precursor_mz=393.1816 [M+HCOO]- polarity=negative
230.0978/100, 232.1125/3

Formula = C22H24N2O2
Fragments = 230.0978 C17H12N-
Smiles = Cc1nc2ccccc2c(-c2ccccc2)c1CC(=O)NC(C)(C)CO
Instrument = Bruker timsTOF Pro 2
Collision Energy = 60 eV
Ccs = 199.1
